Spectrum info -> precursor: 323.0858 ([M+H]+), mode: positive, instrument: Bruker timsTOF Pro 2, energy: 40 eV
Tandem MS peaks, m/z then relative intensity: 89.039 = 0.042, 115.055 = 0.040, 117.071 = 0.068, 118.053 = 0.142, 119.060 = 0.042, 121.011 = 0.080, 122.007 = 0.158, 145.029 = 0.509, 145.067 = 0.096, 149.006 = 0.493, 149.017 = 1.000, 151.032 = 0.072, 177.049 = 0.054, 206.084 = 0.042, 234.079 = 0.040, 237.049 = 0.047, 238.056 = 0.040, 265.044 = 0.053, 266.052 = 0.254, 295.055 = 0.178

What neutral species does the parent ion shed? C2H4 (ethylene) to 295.055. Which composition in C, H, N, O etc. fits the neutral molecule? C18H14N2O2S. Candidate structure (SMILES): CCOc1ccccc1C=c1sc2nc3ccccc3n2c1=O.
